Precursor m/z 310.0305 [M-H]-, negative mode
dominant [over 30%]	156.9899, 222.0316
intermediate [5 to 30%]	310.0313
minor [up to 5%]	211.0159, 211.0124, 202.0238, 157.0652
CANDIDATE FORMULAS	C12H16ClF2NS2 (-1.0 ppm), C10H12F3N3OS2 (+1.2 ppm), C13H11F2N3S2 (+4.9 ppm), C18H5F4N (+6.3 ppm), C12H13N3O3S2 (-6.6 ppm); 73 CHNOPSFCl formulas within 10 ppm
FORMULA	C10H12F3N3OS2
PRECURSOR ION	C10H11F3N3OS2-
FRAGMENTS	156.9899 C5H5N2S2-
SMILES	CC(Sc1nnc(C2CC2)s1)C(=O)NCC(F)(F)F
INSTRUMENT	Bruker timsTOF Pro 2
COLLISION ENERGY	20 eV
CCS	165.7
